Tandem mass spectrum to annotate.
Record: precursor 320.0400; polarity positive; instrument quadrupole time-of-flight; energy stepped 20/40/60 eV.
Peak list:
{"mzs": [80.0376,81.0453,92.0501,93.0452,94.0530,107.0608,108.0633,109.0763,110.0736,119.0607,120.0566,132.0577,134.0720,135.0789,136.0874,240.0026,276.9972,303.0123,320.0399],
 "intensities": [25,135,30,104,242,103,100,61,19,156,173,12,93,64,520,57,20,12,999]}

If [M+H]+ is correct, the neutral compound is 320.0400 - 1.0073 = 319.0327 Da.
Elemental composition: C14H14BrN3O, +2.2 ppm, RDBE 9.
Peak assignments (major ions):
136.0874 C7H10N3+, loss of C7H5BrO
120.0566 C6H6N3+, loss of C8H9BrO
119.0607 C7H7N2+, loss of C7H8BrNO
107.0608 C6H7N2+, loss of C8H8BrNO
94.0530 C5H6N2+, loss of C9H9BrNO
93.0452 C5H5N2+, loss of C9H10BrNO
81.0453 C4H5N2+, loss of C10H10BrNO
Everything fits Brc1ccc2c(c1)CN(Cc1ncccn1)CCO2, a C14H14BrN3O molecule.
